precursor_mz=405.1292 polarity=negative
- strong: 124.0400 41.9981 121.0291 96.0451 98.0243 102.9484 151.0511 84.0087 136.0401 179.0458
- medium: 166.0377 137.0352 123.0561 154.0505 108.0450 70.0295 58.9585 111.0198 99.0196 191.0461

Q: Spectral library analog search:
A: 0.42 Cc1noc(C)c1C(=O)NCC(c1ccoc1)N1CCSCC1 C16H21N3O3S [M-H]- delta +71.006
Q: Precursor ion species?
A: [M-H]-
Q: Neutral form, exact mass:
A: 406.1376
Q: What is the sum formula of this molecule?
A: C19H22N2O8
Q: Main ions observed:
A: 124.0400 C6H6NO2-; 121.0291 C7H5O2-; 98.0243 C4H4NO2-; 96.0451 C5H6NO-; 41.9981 CNO-
Q: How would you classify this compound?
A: Benzenoids > Benzene and substituted derivatives > Benzoic acids and derivatives
Q: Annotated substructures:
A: ester, lactam, alcohol, benzene ring, piperazine
Q: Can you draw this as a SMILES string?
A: C=C1CCOC2(C(O)C(C)(O)COC(=O)c3ccccc3)NC(=O)C1(O)NC2=O
Q: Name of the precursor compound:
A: Bicyclomycin benzoate
Q: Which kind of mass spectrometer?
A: Orbitrap ID-X
Q: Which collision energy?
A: 60% (normalized)
